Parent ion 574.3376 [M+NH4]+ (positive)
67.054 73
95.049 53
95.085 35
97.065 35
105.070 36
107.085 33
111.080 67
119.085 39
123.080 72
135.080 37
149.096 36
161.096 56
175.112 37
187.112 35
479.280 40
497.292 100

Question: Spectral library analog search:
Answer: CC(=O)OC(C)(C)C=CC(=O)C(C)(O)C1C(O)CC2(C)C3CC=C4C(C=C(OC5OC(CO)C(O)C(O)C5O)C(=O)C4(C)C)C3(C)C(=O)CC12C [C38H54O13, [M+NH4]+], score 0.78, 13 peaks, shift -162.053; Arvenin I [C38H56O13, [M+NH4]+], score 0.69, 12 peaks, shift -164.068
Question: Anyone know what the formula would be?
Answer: C32H44O8
Question: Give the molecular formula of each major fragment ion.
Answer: 497.292 C30H41O6+; 123.080 C8H11O+; 67.054 C5H7+
Question: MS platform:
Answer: Orbitrap ID-X
Question: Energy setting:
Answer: stepped or merged NCE 15/20/60
